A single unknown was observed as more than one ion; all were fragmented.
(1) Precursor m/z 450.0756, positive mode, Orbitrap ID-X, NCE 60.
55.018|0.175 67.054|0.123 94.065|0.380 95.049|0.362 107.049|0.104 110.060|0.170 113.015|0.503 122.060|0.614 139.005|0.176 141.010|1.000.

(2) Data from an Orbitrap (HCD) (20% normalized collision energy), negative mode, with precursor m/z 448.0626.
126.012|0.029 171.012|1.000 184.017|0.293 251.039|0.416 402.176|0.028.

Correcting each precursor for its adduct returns 449.0683 from 450.0756 as [M+H]+; 449.0699 from 448.0626 as [M-H]-.
Formula: C21H20ClNO6S
Fragments: from the [M-H]- precursor, 251.039 C12H11O4S-; 184.017 C8H7ClNO2-; 171.012 C7H7O3S-
Smiles: COc1ccc(S(=O)(=O)C(CNC(=O)COc2ccc(Cl)cc2)c2ccco2)cc1
